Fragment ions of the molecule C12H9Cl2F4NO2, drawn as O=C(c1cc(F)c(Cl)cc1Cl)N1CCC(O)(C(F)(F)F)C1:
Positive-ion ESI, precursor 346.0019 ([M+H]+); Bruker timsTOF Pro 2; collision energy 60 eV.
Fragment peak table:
dominant: m/z 162.952 [C6H2Cl2F+]	190.951
intermediate: m/z 126.975 [C6HClF+]	127.983 [C6H2ClF+]	142.945 [C6HCl2+]
minor: m/z 107.977 [C6HCl+]
CCS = 166.3
